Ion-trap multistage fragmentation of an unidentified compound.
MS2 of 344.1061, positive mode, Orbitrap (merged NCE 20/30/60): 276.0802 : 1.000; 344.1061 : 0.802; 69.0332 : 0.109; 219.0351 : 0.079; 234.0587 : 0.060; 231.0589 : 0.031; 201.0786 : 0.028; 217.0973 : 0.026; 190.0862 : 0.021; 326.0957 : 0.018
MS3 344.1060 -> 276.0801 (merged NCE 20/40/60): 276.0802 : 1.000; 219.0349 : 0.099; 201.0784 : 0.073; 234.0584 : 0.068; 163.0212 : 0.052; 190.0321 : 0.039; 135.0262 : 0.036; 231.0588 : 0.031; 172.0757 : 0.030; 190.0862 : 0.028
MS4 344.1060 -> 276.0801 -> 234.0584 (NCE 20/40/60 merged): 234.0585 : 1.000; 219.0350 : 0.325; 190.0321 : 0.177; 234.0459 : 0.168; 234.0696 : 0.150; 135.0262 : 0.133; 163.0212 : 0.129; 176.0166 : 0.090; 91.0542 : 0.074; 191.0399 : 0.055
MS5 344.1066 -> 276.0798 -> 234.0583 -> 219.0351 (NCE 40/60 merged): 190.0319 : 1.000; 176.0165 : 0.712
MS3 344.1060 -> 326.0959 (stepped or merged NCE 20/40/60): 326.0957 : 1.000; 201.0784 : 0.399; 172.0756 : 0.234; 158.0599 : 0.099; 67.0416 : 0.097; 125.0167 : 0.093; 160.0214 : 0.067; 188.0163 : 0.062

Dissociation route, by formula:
C17H18N3O3S+ -(C4H4O)-> C13H14N3O2S+ -(CH2N2)-> C12H12NO2S+ -(CH3)-> C11H9NO2S+
C17H18N3O3S+ -(H2O)-> C17H16N3O2S+
Which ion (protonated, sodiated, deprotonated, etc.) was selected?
[M+H]+
Anyone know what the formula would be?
C17H17N3O3S
2D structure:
c12cc(-c3nc(NC(=O)C4CC4)sc3C)ccc1OCC(=O)N2C
